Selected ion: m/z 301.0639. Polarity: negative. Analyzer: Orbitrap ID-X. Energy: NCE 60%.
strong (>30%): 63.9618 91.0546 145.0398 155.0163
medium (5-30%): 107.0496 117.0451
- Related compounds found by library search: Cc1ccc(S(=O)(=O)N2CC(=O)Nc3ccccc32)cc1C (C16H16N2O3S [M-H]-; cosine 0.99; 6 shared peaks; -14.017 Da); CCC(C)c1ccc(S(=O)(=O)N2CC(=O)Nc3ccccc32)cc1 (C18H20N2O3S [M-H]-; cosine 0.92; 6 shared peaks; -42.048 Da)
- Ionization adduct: [M-H]-
- Calc. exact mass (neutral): 302.0725
- Identify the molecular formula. C15H14N2O3S
- Proposed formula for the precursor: C15H13N2O3S-
- Structure, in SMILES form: Cc1ccc(S(=O)(=O)N2C(=O)CNc3ccccc32)cc1
- Compound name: 1-[(4-methylphenyl)sulfonyl]-3,4-dihydro-2(1H)-quinoxalinone
